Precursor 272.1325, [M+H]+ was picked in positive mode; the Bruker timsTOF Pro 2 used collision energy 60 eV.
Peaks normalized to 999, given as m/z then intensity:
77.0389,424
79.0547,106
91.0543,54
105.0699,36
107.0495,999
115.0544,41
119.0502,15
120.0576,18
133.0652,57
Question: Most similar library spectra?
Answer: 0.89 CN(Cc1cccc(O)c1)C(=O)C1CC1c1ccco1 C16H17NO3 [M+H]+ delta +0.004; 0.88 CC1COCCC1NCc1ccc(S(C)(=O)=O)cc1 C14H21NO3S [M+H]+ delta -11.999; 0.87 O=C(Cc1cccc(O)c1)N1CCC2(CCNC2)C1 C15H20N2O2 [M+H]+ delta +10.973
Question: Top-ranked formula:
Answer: C13H21NO3S
Question: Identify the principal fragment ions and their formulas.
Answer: 133.0652 C9H9O+, 107.0495 C7H7O+, 91.0543 C7H7+, 79.0547 C6H7+, 77.0389 C6H5+
Question: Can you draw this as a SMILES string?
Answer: c1cc(O)ccc1CCCNS(=O)(=O)CCCC
Question: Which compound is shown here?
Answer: N-[3-(4-hydroxyphenyl)propyl]butane-1-sulfonamide
